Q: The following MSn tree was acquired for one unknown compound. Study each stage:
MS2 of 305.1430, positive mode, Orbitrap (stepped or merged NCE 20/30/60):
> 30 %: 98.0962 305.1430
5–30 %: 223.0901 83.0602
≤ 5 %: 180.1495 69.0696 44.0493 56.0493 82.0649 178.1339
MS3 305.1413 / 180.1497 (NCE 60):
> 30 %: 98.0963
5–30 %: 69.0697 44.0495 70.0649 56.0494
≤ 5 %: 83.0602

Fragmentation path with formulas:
C15H21N4OS+, minus C5H3NOS gives C10H18N3+
Precursor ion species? [M+H]+
Which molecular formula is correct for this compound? C15H20N4OS
Proposed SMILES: Cc1nccn1CC1CCN(C(=O)Nc2cccs2)CC1
